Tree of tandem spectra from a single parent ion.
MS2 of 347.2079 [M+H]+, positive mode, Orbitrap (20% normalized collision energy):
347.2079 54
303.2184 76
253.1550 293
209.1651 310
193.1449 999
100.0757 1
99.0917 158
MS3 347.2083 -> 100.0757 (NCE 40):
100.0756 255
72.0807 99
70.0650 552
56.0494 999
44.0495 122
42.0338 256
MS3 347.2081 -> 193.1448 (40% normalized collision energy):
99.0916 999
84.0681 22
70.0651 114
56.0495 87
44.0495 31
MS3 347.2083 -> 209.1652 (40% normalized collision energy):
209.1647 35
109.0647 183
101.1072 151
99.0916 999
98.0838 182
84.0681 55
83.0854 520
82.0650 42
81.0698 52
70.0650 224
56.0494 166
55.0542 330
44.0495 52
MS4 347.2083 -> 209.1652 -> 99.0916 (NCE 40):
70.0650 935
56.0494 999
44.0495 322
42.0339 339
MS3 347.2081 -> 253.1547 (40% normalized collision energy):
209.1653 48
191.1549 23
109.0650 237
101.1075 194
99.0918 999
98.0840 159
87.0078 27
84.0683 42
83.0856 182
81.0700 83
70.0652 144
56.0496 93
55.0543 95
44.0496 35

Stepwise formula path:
C18H27N4O3+ -(C13H17N3O2)-> C5H10NO+
C18H27N4O3+ -(C8H10O3)-> C10H17N4+
C18H27N4O3+ -(C6H6N2O2)-> C12H21N2O+ -(C7H10O)-> C5H11N2+
C18H27N4O3+ -(C5H6N2)-> C13H21N2O3+
Which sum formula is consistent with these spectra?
C18H26N4O3
Report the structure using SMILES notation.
O=C(O)C(C(=O)N1CCN(CCc2cnccn2)CC1)C1CCCC1
